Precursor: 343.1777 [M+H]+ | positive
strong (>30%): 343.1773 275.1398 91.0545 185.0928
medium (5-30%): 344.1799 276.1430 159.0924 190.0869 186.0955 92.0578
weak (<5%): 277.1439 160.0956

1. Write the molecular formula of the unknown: C18H22N4O3
2. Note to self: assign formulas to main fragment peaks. 275.1398 C15H19N2O3+, 190.0869 C11H12NO2+, 185.0928 C8H13N2O3+, 159.0924 C10H11N2+, 91.0545 C7H7+
3. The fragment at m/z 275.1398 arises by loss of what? C3H4N2
4. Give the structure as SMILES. CC(Cn1cccn1)NC(=O)C1COCC(=O)N1Cc1ccccc1
5. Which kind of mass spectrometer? Bruker timsTOF Pro 2
6. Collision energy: 20 eV
7. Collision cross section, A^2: 176.3
